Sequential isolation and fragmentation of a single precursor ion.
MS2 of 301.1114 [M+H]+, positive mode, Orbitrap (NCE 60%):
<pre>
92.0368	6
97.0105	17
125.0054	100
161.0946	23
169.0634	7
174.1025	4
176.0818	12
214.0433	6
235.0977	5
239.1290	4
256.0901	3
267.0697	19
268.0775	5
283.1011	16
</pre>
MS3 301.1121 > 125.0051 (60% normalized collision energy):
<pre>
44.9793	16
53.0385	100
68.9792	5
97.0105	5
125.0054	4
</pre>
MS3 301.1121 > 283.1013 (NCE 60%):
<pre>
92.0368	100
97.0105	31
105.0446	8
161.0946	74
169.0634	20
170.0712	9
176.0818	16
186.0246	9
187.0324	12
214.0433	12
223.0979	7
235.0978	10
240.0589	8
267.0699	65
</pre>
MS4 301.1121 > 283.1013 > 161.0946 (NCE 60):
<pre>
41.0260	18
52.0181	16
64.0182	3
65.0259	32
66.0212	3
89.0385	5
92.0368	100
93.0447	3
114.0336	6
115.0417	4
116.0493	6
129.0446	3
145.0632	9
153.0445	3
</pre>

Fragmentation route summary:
C15H17N4OS+ -(C9H12N4)-> C6H5OS+
C15H17N4OS+ -(H2O)-> C15H15N4S+ -(C6H4NS)-> C9H11N3+
formula: C15H16N4OS
smiles: Cc1ccsc1C(=O)Nc1cccn2nc(C(C)C)nc12
name: 3-METHYL-N-[2-(PROPAN-2-YL)-[1,2,4]TRIAZOLO[1,5-A]PYRIDIN-8-YL]THIOPHENE-2-CARBOXAMIDE
